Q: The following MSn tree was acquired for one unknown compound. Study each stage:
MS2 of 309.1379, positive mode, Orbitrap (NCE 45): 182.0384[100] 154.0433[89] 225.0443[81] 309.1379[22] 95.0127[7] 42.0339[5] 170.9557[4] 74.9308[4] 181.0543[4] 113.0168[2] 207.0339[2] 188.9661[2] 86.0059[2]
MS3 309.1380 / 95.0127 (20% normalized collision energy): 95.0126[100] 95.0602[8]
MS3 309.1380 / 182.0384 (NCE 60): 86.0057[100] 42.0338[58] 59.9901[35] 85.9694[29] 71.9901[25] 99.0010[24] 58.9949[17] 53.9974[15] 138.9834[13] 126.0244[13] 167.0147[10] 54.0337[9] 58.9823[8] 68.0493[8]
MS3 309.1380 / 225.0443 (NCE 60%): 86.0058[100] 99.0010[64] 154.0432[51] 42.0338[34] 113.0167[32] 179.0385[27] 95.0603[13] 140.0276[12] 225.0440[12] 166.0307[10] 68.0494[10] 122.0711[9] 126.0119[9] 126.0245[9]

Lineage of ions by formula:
C14H21N4O2S+, minus C6H12 gives C8H9N4O2S+
ADDUCT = [M+H]+
FORMULA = C14H20N4O2S
SMILES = CCCCCCn1c(=O)c2c(nc3n2CCS3)n(C)c1=O
